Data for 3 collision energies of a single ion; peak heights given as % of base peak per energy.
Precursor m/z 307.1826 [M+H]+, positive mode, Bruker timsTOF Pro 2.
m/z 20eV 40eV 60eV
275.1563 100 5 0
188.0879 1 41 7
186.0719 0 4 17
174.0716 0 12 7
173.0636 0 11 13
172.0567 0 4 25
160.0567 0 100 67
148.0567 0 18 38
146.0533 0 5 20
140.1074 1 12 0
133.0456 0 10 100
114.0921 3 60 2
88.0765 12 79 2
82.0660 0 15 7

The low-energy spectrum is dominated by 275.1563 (C16H20FN2O+), the high-energy spectrum by 133.0456 (C9H6F+).
- Assign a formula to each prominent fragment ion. 275.1563 C16H20FN2O+; 188.0879 C12H11FN+; 186.0719 C12H9FN+; 174.0716 C11H9FN+; 173.0636 C11H8FN+; 172.0567 C11H7FN+; 160.0567 C10H7FN+; 148.0567 C9H7FN+
- Formula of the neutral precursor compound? C17H23FN2O2
- Identify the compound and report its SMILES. COC(CN1CCC(c2c[nH]c3cc(F)ccc23)CC1)OC
